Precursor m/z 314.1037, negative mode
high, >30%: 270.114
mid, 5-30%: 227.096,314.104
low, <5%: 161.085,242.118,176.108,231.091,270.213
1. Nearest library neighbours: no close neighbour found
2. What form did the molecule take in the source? [M-H]-
3. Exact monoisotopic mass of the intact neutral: 315.1107
4. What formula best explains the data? C17H17NO5
5. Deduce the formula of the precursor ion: C17H16NO5-
6. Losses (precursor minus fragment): CO2 (carbon dioxide) to 270.114
7. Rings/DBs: 10
8. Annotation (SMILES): COc1ccc2c(c1)CCCCN2C(=O)c1cc(C(=O)O)co1
9. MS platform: Bruker timsTOF Pro 2
10. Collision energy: 20 eV
11. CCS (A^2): 180.5
